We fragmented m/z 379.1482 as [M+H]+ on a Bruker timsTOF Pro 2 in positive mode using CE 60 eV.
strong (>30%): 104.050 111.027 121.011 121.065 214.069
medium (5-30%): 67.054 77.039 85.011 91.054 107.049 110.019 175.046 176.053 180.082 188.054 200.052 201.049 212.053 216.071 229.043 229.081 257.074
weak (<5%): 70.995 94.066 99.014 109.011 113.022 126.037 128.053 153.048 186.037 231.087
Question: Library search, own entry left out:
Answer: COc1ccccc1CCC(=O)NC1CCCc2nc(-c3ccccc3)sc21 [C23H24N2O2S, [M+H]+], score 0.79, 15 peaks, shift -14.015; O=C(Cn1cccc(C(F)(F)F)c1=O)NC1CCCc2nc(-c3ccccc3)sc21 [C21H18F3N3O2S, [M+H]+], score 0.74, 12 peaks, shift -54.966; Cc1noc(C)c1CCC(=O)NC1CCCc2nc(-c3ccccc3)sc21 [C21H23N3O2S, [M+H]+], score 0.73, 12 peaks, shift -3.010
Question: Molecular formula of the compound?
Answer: C22H22N2O2S
Question: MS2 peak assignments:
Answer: 214.069 C13H12NS+; 121.065 C8H9O+; 121.011 C7H5S+; 104.050 C7H6N+; 77.039 C6H5+
Question: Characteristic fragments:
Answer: 91.054 = benzyl/tropylium, 77.039 = phenyl
Question: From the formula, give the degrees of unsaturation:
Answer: 13
Question: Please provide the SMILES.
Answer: COc1cccc(CC(=O)NC2CCCc3nc(-c4ccccc4)sc32)c1
